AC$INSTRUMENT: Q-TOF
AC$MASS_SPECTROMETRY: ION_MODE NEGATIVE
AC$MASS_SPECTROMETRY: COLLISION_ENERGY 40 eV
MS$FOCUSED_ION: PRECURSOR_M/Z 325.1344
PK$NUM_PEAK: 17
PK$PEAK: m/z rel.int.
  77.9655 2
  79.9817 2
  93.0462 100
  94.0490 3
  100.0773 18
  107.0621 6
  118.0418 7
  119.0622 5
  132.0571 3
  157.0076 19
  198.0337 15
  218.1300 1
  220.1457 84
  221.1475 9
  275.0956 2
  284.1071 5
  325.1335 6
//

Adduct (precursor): [M-H]-. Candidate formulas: C14H19F5N2O (-0.2 ppm), C22H18N2O (-0.7 ppm), C14H22N4O3S (+1.3 ppm), C10H21F2N6O2P (-4.6 ppm), C11H20F2N4O5 (+4.6 ppm); 44 CHNOPSFCl formulas within 10 ppm. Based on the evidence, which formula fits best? C14H22N4O3S. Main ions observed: 284.1071 C12H18N3O3S-, 220.1457 C12H18N3O-, 198.0337 C7H8N3O2S-, 157.0076 C5H5N2O2S-, 119.0622 C7H7N2-, 107.0621 C6H7N2-, 100.0773 C5H10NO-, 93.0462 C5H5N2-. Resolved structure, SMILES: S(N)(=O)(=O)c1cccnc1N1CCN(C(=O)C(C)(C)C)CC1. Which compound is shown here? 2-[4-(2,2-dimethylpropanoyl)piperazin-1-yl]pyridine-3-sulfonamide.
